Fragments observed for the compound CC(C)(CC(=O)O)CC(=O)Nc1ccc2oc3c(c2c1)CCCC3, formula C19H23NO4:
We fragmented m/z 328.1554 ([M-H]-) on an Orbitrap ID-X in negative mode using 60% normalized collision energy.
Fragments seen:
- 41.003 (4)
- 59.013 (2)
- 97.065 (18)
- 158.060 (4)
- 186.091 (100)
- 230.081 (3)
- 256.133 (5)
- 284.165 (42)
